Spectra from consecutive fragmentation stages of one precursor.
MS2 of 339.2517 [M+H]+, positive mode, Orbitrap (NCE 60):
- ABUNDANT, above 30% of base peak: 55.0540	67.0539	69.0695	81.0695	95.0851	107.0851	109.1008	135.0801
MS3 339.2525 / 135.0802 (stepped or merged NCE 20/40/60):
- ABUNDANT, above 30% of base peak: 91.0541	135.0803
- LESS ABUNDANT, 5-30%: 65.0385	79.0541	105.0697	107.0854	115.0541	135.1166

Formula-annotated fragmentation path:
C20H35O4+, minus C11H24O3 gives C9H11O+
formula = C20H34O4
smiles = CC1=CC(=O)C2C(C)(C)CCCC2(C)C1CCC(C)(O)C(O)CO
